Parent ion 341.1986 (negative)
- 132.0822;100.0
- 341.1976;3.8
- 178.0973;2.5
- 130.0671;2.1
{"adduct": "[M-H]-", "candidate_formulas": "C11H28ClFN8O (0.0 ppm), C10H28FN8O2P (+0.6 ppm), C19H26N4O2 (+0.9 ppm); 33 CHNOPSFCl formulas within 10 ppm", "formula": "C19H26N4O2", "fragments": "132.0822 C9H10N-", "smiles": "CCC(C)n1ncc(NC(=O)N2CCOCC2c2ccccc2)c1C", "instrument": "Bruker timsTOF Pro 2", "collision_energy": "20 eV", "ccs": "191.8"}
